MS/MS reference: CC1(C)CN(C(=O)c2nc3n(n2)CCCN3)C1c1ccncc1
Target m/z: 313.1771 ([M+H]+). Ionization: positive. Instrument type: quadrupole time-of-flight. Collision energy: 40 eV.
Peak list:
{"peak_mz": [93.0578,107.0614,123.0310,124.0748,125.0827,130.0657,131.0738,134.0972,146.0971,147.0931,151.0624,162.1161,169.0730,257.1150,258.1225], "ab": [3,7,7,3,3,2,5,12,3,3,100,4,3,3,3]}
CCS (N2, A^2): 174.5
